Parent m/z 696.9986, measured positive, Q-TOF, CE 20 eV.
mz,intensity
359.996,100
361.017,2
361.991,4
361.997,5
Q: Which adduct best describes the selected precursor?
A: [2M+Na]+
Q: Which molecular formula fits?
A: C12H10F3NO3S2
Q: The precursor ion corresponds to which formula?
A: C24H20F6N2NaO6S4+
